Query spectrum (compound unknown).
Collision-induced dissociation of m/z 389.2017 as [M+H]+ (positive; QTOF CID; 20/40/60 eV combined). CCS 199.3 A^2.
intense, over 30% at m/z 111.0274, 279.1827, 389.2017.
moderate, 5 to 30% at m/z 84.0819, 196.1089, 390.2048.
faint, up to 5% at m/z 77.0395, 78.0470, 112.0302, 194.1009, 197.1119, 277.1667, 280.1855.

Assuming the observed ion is [M+H]+, M is 389.2017 - 1.0073 = 388.1944 Da.
formula_candidates=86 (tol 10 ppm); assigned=C20H28N4O2S; error=+2.9 ppm; rdbe=9
Can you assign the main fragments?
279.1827 C14H23N4O2+, loss of C6H6S
196.1089 C9H14N3O2+, loss of C11H15NS
194.1009 C11H16NS+, loss of C9H13N3O2
111.0274 C6H7S+, loss of C14H22N4O2
84.0819 C5H10N+, loss of C15H19N3O2S; tetrahydropyridinium (piperidine type)
Fragment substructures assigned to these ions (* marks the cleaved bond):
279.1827 *N1CCCC(n2ncc(N3CCC(O)CC3)cc2=O)C1
196.1089 *n1ncc(N2CCC(O)CC2)cc1=O
194.1009 *C1CCCN(Cc2ccc(C)s2)C1
111.0274 *Cc1ccc(C)s1
The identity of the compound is Cc1ccc(CN2CCCC(n3ncc(N4CCC(O)CC4)cc3=O)C2)s1, formula C20H28N4O2S.
